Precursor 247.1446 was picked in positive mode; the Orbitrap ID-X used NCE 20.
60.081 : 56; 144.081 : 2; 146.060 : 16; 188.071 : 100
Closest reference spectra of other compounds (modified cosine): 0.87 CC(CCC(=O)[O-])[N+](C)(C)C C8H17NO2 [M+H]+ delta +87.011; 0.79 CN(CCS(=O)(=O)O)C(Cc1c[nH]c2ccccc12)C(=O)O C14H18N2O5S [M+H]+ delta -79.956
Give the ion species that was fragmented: [M]+
What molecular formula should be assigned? C14H19N2O2+
Ontology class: Organic acids and derivatives > Carboxylic acids and derivatives > Amino acids, peptides, and analogues
Biosynthesis-based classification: Alkaloids > Tryptophan alkaloids
Which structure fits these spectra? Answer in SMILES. C[N+](C)(C)C(Cc1c[nH]c2ccccc12)C(=O)O
Compound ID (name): Hypaphorine
List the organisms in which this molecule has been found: Erythrina suberosa, Pisolithus tinctorius, among others
